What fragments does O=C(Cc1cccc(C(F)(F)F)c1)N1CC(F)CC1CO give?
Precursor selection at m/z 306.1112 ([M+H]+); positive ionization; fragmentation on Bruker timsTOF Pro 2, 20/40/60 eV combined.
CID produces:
high [over 30%]: 102.0717 [C5H9FN+],120.0824 [C5H11FNO+],159.0421 [C8H6F3+],306.1118 [C14H16F4NO2+]
mid [5 to 30%]: 82.0658 [C5H8N+],109.0450 [C7H6F+],288.1013 [C14H14F4NO+]
low [up to 5%]: 119.0295 [C8H4F+]
CCS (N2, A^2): 164.5
